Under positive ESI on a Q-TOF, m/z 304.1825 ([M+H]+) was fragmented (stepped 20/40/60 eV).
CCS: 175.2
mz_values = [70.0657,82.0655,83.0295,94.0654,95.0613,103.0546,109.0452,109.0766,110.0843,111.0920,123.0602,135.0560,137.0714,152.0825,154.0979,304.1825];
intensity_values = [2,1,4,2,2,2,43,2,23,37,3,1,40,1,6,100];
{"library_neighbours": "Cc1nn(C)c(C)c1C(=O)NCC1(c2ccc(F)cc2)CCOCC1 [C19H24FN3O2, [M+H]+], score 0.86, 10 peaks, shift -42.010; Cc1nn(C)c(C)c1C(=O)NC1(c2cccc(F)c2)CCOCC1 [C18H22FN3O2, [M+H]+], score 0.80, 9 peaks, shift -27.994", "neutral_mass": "303.1747", "formula": "C17H22FN3O", "fragments": "154.0979 C7H12N3O+, 137.0714 C7H9N2O+, 111.0920 C6H11N2+, 110.0843 C6H10N2+, 109.0452 C7H6F+", "smiles": "Cc1nn(C)c(C)c1C(=O)NCC(C)(C)c1ccccc1F", "name": "N-[2-(2-fluorophenyl)-2-methylpropyl]-1,3,5-trimethyl-1H-pyrazole-4-carboxamide"}
